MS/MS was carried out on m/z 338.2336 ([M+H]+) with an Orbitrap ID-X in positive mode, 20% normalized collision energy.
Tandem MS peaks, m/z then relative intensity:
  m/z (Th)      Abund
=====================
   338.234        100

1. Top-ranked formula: C20H27N5
